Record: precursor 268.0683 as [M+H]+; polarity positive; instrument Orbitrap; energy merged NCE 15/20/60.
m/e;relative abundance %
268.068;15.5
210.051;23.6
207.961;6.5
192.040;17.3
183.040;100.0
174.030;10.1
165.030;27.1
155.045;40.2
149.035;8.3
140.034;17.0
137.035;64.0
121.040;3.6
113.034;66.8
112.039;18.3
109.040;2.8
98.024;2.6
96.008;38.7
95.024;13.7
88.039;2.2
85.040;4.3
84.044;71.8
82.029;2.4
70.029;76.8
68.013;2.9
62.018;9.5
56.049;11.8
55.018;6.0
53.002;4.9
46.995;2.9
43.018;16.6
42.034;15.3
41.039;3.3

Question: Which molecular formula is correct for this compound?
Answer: C9H9N5O5
Question: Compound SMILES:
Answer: [N-]=[N+]=NC1(CO)OC2C(Oc3nc(=O)ccn32)C1O
